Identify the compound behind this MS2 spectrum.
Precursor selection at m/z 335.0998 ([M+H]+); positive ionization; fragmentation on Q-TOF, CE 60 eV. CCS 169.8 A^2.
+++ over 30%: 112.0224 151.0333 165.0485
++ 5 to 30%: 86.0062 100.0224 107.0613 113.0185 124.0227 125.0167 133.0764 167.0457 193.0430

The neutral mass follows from [M+H]+ as 335.0998 - 1.0073 = 334.0925 Da.
Q: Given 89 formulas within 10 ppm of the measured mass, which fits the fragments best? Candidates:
C15H18N4OS2 +1.0 ppm, 100%
C13H20FN2O3PS +2.7 ppm, 100%
C10H13F3N8S -3.2 ppm, 100%
C13H23N2O2PS2 -4.0 ppm, 100%
Equal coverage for C15H18N4OS2 and C10H13F3N8S in the MS/MS; the formula we report is C15H18N4OS2 (+1.0 ppm, RDBE 9).
Major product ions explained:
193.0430 C9H9N2OS+, loss of C6H10N2S
165.0485 C8H9N2S+, loss of C7H10N2OS
151.0333 C7H7N2S+, loss of C8H12N2OS
112.0224 C5H6NS+, loss of C10H13N3OS
100.0224 C4H6NS+, loss of C11H13N3OS
Substructures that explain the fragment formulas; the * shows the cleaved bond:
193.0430 *C(=O)CCc1csc2nc(C)cn12
165.0485 *CCc1csc2nc(C)cn12
151.0333 *Cc1csc2nc(C)cn12
112.0224 *CCc1nccs1
Output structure Cc1cn2c(CCC(=O)N(C)CCc3nccs3)csc2n1, formula C15H18N4OS2.
